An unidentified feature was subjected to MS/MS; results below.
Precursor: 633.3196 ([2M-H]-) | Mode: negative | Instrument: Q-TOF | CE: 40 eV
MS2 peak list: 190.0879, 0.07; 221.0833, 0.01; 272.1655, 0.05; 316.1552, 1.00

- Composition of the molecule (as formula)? C18H23NO4
- Output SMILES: O=C(O)C1CCN(C(=O)c2ccccc2OC2CCCCC2)C1
